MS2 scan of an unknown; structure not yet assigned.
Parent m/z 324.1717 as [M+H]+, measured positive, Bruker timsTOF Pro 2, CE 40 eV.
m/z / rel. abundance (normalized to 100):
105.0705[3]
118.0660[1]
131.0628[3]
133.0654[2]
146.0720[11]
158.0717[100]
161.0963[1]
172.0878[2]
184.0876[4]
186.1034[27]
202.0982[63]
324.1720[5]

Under [M+H]+, neutral M equals 324.1717 - 1.0073 = 323.1644 Da.
Mass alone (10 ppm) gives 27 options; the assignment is C19H21N3O2, error +3.2 ppm, RDBE 11.
Sub-formulas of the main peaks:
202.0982 C11H12N3O+, loss of C8H10O
186.1034 C11H12N3+, loss of C8H10O2
184.0876 C11H10N3+, loss of C8H12O2
158.0717 C9H8N3+, loss of C10H14O2
146.0720 C8H8N3+, loss of C11H14O2
The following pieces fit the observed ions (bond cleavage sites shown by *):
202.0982 *CC(O)Cn1nccc1-c1cccnc1
186.1034 *CC(*)Cn1nccc1-c1cccnc1
184.0876 *CC(*)Cn1nccc1-c1cccnc1
158.0717 *Cn1nccc1-c1cccnc1
Record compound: 1-(3-ethylphenoxy)-3-[5-(pyridin-3-yl)-1H-pyrazol-1-yl]propan-2-ol [C19H21N3O2] CCc1cccc(OCC(O)Cn2nccc2-c2cccnc2)c1
